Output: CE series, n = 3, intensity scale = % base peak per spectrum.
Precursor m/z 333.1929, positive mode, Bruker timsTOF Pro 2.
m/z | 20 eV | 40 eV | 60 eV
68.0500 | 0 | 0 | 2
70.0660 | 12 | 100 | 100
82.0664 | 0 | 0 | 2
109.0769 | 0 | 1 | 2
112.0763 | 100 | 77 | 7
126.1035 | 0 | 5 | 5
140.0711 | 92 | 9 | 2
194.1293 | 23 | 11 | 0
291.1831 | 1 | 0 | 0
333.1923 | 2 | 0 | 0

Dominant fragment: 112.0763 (C6H10NO+) at low energy, 70.0660 (C4H8N+) at high energy.
1. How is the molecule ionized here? [M+H]+
2. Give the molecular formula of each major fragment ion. 194.1293 C10H16N3O+, 140.0711 C7H10NO2+, 112.0763 C6H10NO+, 70.0660 C4H8N+
3. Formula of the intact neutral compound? C17H24N4O3
4. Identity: 1-[(2S)-2-[4-(5-cyclopropyl-1,2,4-oxadiazol-3-yl)piperidine-1-carbonyl]pyrrolidin-1-yl]ethan-1-one
5. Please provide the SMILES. CC(=O)N1CCCC1C(=O)N1CCC(c2noc(C3CC3)n2)CC1
